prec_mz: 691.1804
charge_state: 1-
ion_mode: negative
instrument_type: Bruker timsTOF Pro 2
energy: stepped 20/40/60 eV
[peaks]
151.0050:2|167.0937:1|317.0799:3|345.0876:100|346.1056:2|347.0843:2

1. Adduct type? [2M-H]-
2. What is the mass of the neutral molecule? 346.0945
3. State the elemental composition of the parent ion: C30H29Cl2N12O4-
4. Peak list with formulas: 345.0876 C15H14ClN6O2-
5. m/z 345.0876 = C15H14ClN6O2-
6. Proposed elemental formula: C15H15ClN6O2
7. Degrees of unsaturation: 11
8. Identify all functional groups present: amide, benzene ring, piperidine, pyrazole, aryl chloride
9. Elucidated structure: O=C(c1n[nH]c2ccc(Cl)cc12)N1CCCC(c2nc(=O)[nH][nH]2)C1
